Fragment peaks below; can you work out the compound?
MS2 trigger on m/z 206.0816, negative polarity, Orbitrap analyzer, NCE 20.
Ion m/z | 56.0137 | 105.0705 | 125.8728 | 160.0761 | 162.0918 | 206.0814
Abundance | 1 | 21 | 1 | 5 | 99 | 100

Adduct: [M-H]-
Formula: C11H13NO3
Smiles: c1(C(=O)NCC(=O)O)ccc(C)c(C)c1
Name: 3,4-Dimethylhippuric acid
